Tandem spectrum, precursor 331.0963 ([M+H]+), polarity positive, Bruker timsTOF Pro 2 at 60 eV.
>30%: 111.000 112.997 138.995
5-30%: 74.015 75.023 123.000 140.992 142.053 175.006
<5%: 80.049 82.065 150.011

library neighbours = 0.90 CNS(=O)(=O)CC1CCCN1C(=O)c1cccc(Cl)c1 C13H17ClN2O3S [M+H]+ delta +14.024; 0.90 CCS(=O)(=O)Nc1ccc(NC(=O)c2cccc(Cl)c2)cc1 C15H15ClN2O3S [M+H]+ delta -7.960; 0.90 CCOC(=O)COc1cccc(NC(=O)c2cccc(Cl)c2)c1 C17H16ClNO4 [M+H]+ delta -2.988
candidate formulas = C16H15ClN4O2 (+2.0 ppm), C9H17F2N4O5P (-4.4 ppm), C13H25Cl2O3P (-8.5 ppm); 81 CHNOPSFCl formulas within 10 ppm
formula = C16H15ClN4O2
smiles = N#Cc1nc(-c2ccc(Cl)cc2)oc1N1CCC(C(N)=O)CC1
